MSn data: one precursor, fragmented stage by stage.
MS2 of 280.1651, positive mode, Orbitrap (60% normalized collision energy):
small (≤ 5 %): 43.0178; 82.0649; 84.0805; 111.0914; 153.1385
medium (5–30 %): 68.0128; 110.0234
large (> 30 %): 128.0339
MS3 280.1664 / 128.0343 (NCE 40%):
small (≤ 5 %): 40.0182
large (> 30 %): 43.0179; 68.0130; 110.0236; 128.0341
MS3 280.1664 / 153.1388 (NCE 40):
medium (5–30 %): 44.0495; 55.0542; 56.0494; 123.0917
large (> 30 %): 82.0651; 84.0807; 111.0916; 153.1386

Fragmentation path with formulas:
C14H22N3O3+, minus C5H5NO3 gives C9H17N2+
Which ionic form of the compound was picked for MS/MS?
[M+H]+
Neutral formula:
C14H21N3O3
Structure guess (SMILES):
N(CCC)C(=O)C1CCCN(C(=O)c2ncoc2C)C1
